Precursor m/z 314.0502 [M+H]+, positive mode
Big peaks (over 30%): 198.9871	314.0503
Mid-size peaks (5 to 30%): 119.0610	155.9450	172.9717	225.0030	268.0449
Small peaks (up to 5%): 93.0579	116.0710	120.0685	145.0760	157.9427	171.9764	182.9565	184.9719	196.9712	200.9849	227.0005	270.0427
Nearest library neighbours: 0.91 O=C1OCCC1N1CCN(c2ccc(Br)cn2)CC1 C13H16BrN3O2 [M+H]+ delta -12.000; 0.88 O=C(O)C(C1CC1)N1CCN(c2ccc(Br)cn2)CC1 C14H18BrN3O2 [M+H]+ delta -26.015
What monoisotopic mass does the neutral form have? 313.0426
Elemental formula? C12H16BrN3O2
Q: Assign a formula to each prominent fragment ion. 225.0030 C9H10BrN2+, 198.9871 C7H8BrN2+, 155.9450 C5H3BrN+
Functional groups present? carboxylic acid, tertiary amine, pyridine, piperazine, aryl bromide
Compound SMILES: CC(C(=O)O)N1CCN(c2ccc(Br)cn2)CC1
Best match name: 2-[4-(5-bromopyridin-2-yl)piperazin-1-yl]propanoic acid
MS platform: Bruker timsTOF Pro 2
CE: stepped 20/40/60 eV
Collision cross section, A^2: 162.2
